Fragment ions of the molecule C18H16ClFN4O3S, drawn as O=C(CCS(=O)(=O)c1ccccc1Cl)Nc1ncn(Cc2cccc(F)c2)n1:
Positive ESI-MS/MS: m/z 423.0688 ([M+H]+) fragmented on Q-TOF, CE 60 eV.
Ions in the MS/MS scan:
(83.0304,6%) (109.0457,100%) (111.0008,2%) (130.9726,27%) (158.9675,28%) (193.0893,3%)
Ion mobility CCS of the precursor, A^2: 198.5
